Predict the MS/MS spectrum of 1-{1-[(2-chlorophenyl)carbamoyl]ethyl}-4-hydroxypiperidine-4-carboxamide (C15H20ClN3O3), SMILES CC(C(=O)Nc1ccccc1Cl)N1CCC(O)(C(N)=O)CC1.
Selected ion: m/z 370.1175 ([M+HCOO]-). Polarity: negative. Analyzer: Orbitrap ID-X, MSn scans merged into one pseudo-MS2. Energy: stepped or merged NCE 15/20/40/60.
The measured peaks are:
| mz | rel. int. % | Annotation |
| ---: | ---: | ---: |
| 41.998 | 2 | CNO- |
| 44.998 | 6 |  |
| 69.034 | 4 | C4H5O- |
| 90.035 | 3 | C6H4N- |
| 96.046 | 2 | C5H6NO- |
| 126.011 | 37 | C6H5ClN- |
| 153.103 | 3 | C8H13N2O- |
| 168.067 | 3 | C8H10NO3- |
| 169.098 | 3 | C8H13N2O2- |
| 197.049 | 19 | C9H10ClN2O- |
| 197.093 | 26 | C9H13N2O3- |
| 324.112 | 100 | C15H19ClN3O3- |
